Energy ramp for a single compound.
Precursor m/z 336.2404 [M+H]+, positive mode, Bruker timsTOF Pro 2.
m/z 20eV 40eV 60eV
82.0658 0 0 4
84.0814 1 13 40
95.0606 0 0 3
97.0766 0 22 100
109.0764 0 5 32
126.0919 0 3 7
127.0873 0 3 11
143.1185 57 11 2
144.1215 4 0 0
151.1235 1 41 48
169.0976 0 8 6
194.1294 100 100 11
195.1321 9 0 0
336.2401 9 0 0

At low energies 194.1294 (C10H16N3O+) dominates the spectrum; 97.0766 (C5H9N2+) does so at high energies.
Major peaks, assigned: 194.1294 C10H16N3O+, 151.1235 C9H15N2+, 143.1185 C7H15N2O+, 127.0873 C6H11N2O+, 109.0764 C6H9N2+, 97.0766 C5H9N2+, 84.0814 C5H10N+. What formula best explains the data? C17H29N5O2. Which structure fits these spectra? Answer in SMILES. C(C)(=O)NC1CCCN(C(=O)NCC(C)Cn2nc(C)cc2C)C1.
